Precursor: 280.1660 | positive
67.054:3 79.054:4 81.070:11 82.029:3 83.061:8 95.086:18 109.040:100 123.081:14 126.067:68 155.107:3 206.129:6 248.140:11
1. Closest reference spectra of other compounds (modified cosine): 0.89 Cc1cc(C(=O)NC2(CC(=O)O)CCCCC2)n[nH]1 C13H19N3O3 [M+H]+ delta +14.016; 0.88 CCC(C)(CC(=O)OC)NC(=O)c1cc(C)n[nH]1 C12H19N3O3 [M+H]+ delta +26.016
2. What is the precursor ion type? [M+H]+
3. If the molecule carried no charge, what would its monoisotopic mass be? 279.1583
4. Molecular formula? C14H21N3O3
5. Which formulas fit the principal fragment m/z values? 248.140 C13H18N3O2+, 206.129 C11H16N3O+, 126.067 C5H8N3O+, 123.081 C8H11O+, 109.040 C5H5N2O+, 95.086 C7H11+, 83.061 C4H7N2+, 81.070 C6H9+
6. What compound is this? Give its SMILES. COC(=O)CC1(NC(=O)c2cnn(C)c2)CCCCC1
7. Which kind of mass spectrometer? Bruker timsTOF Pro 2
8. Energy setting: stepped 20/40/60 eV
9. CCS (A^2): 162.8
